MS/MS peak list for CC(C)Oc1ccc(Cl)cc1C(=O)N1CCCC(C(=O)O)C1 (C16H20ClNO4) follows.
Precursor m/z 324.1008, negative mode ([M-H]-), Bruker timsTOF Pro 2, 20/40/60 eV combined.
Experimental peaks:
<m_z>126.996 169.043 170.002 238.065 280.111 282.054 324.102</m_z>
<i>0.67 0.03 0.03 1.00 0.18 0.10 0.89</i>
CCS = 175.2
